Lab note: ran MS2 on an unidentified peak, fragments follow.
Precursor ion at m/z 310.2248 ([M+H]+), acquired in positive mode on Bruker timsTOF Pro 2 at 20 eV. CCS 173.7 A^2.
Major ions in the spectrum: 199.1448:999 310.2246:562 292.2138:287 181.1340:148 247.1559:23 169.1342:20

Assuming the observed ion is [M+H]+, M is 310.2248 - 1.0073 = 309.2175 Da.
Mass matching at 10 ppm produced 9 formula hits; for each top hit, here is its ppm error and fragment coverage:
C12H28FN5O3 -0.3 ppm, 19%
C13H32N3O3P -2.0 ppm, 21%
C15H27N5O2 +3.4 ppm, 98%
C12H31N5O2S -7.5 ppm, 21%
C14H31NO6 +7.7 ppm, 19%
Formula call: C15H27N5O2 | +3.4 ppm | RDBE 5
Fragment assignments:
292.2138 C15H26N5O+, loss of water (H2O)
199.1448 C10H19N2O2+, loss of C5H9N3
181.1340 C10H17N2O+, loss of C5H11N3O
Structural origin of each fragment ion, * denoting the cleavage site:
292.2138 *C1(CC(=O)N(C)C)CCCN(Cc2ncnn2C(C)C)C1
199.1448 *CN1CCCC(O)(CC(=O)N(C)C)C1
181.1340 *CN1CCCC(*)(CC(=O)N(C)C)C1
It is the C15H27N5O2 compound drawn as CC(C)n1ncnc1CN1CCCC(O)(CC(=O)N(C)C)C1.
